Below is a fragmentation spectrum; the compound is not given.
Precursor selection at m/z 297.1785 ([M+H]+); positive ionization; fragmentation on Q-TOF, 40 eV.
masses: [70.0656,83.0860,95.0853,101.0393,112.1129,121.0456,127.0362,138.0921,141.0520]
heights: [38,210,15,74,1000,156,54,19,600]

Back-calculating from [M+H]+, 297.1785 - 1.0073 yields a neutral mass of 296.1712 Da.
19 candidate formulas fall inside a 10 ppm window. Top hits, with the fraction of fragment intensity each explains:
C11H28N4OS2 +2.6 ppm, 95%
C16H22F2N2O +4.1 ppm, 100%
C13H29ClN2OS +7.8 ppm, 95%
C12H29N2O2PS +8.4 ppm, 96%
Consensus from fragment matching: C16H22F2N2O (+4.1 ppm error, RDBE 6).
Proposed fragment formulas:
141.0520 C8H7F2+, loss of C8H16N2O
127.0362 C7H5F2+, loss of C9H18N2O
112.1129 C7H14N+, loss of C9H9F2NO
83.0860 C6H11+, loss of C10H12F2N2O
70.0656 C4H8N+, loss of C12H15F2NO
Name: 1-(4-amino-3,3-dimethylpiperidin-1-yl)-3-(2,5-difluorophenyl)propan-1-one; Formula: C16H22F2N2O; SMILES: CC1(C)CN(C(=O)CCc2cc(F)ccc2F)CCC1N
